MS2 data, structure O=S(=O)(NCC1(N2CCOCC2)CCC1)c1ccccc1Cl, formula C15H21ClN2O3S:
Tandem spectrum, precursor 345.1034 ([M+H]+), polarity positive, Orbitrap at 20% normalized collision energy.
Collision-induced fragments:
mass/charge  height [%]
88.0756      9
154.1226     6
174.9619     4
191.9882     2
258.0354     11
345.1036     100
